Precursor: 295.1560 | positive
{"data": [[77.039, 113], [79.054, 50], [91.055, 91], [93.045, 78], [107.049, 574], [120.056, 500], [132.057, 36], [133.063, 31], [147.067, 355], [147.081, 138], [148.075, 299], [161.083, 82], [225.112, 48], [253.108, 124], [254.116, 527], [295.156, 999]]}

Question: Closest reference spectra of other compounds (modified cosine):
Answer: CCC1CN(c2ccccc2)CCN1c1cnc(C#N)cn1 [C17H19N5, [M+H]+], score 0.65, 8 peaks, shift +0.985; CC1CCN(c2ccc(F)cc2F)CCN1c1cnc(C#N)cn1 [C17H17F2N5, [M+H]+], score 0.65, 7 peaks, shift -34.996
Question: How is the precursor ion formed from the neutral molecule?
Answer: [M+H]+
Question: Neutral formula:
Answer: C17H18N4O
Question: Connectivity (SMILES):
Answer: C=CCOc1cccc(CNc2cnc3[nH]nc(C)c3c2)c1
Question: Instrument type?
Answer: Bruker timsTOF Pro 2
Question: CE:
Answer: stepped 20/40/60 eV
Question: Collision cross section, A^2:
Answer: 176.9
